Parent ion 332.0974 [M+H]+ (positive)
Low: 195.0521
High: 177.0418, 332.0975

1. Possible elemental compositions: C12H12F3N5O3 (+2.7 ppm), C12H15F2N5O2S (-4.0 ppm), C16H15FN3O2P (+4.6 ppm), C9H19ClFN5O3S (+6.1 ppm); 63 CHNOPSFCl formulas within 10 ppm
2. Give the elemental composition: C12H12F3N5O3
3. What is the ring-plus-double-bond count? 8
4. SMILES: Cn1cnc2c(C(=O)N3CCOCC3C(F)(F)F)n[nH]c2c1=O
5. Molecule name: 6-methyl-3-[(3R)-3-(trifluoromethyl)morpholine-4-carbonyl]-1H,6H,7H-pyrazolo[4,3-d]pyrimidin-7-one
6. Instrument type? Bruker timsTOF Pro 2
7. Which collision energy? stepped 20/40/60 eV
8. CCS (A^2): 168.6
